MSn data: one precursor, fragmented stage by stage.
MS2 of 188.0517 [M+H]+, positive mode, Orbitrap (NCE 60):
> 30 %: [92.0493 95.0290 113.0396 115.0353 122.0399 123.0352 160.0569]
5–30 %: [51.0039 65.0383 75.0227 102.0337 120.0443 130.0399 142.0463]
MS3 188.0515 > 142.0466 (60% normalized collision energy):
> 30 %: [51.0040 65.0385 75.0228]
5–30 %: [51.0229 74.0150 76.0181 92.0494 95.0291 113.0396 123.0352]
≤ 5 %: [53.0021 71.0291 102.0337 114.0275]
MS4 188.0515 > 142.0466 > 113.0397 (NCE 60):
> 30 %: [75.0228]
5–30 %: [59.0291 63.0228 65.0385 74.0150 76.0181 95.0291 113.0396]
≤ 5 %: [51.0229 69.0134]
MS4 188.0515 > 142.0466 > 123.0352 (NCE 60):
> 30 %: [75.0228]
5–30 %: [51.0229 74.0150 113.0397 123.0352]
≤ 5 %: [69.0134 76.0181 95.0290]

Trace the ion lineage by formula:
C8H8F2NO2+ -(CH2O2)-> C7H6F2N+
formula	C8H7F2NO2
smiles	Cc1cc(C(=O)O)ncc1C(F)F
